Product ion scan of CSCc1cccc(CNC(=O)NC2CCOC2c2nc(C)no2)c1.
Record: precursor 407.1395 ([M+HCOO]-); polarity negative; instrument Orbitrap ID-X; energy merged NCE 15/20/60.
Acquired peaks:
peak_mz	Relative intensity
41.998	6.6
44.998	100.0
144.045	5.4
209.075	14.1
247.091	6.6
361.134	25.9
407.140	4.9
